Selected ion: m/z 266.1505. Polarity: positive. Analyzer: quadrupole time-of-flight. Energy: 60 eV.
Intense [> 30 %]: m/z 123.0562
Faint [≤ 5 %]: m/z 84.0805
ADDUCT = [M+H]+
NEUTRAL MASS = 265.1426
CANDIDATE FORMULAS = C10H20FN3O4 (-2.1 ppm), C13H19N3O3 (+2.2 ppm), C11H21F2N3S (+3.0 ppm), C13H19F4N (-8.1 ppm); 10 CHNOPSFCl formulas within 10 ppm
FORMULA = C13H19N3O3
FRAGMENTS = 123.0562 C6H7N2O+
DIAGNOSTIC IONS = 84.0805 = tetrahydropyridinium (piperidine type)
RDBE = 6
SMILES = Cc1cc(C(=O)N2CCCCC2CC(=O)O)nn1C
